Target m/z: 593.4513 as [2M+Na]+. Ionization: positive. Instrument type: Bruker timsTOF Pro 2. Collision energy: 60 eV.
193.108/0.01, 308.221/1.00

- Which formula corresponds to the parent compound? C16H31NO3
